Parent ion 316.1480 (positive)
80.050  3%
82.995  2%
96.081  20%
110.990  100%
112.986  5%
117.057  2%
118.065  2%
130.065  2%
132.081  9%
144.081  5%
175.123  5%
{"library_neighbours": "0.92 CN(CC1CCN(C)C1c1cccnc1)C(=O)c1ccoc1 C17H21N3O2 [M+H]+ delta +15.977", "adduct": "[M+H]+", "formula": "C17H21N3OS", "smiles": "CN(CC1CCN(C)C1c1cccnc1)C(=O)c1ccsc1", "instrument": "Bruker timsTOF Pro 2", "collision_energy": "40 eV", "ccs": "173.7"}
